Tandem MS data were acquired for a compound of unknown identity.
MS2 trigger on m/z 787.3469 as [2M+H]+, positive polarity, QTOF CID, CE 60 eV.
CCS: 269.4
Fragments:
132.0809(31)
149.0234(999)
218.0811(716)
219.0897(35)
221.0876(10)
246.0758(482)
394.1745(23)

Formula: C22H23N3O4
Smiles: O=C(NCc1ccc2c(c1)CNC2)C1CCCN1C(=O)c1ccc2c(c1)OCO2
Name: 1-(1,3-dioxaindane-5-carbonyl)-N-[(2,3-dihydro-1H-isoindol-5-yl)methyl]pyrrolidine-2-carboxamide
